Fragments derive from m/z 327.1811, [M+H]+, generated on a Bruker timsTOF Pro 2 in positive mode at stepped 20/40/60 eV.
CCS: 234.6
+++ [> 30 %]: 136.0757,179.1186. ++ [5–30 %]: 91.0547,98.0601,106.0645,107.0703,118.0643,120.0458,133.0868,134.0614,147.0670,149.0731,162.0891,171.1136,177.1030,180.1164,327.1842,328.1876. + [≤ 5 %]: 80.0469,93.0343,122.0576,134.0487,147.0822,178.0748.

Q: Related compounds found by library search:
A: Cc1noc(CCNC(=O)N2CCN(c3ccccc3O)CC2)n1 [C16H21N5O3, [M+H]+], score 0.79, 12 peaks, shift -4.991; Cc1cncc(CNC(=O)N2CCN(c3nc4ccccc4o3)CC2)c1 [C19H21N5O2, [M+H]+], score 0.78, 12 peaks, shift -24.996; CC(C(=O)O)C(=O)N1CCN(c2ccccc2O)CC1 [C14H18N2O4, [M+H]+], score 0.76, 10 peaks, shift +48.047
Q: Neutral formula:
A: C18H22N4O2
Q: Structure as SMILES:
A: CC(NC(=O)N1CCN(c2cccc(O)c2)CC1)c1cccnc1
